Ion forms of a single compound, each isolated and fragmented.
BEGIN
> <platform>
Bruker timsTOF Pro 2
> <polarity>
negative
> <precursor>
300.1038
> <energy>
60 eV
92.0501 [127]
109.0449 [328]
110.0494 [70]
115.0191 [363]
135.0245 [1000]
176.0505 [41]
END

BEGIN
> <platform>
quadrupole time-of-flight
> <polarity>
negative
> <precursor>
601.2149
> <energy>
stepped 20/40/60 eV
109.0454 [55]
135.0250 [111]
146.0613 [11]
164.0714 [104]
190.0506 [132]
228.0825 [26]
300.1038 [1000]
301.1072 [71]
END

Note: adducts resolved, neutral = 301.1111 from 300.1038 as [M-H]-, 301.1111 from 601.2149 as [2M-H]-.
Formula	C17H16FNO3
Fragments	from the [M-H]- precursor, 115.0191 C8H3O-; 109.0449 C7H6F-; 92.0501 C6H6N-
Smiles	C(=O)(O)CCc1ccc(NC(=O)Cc2cccc(F)c2)cc1
Name	3-{4-[2-(3-fluorophenyl)acetamido]phenyl}propanoic acid
